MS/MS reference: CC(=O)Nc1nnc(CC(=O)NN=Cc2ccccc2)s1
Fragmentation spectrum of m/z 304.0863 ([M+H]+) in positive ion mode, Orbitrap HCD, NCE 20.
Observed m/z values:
121.076,0.75 = C7H9N2+
142.007,0.07 = C4H4N3OS+
158.038,0.20 = C5H8N3OS+
183.033,0.03 = C6H7N4OS+
184.017,1.00 = C6H6N3O2S+
246.069,0.10
262.075,0.32 = C11H12N5OS+
304.086,0.77 = C13H14N5O2S+
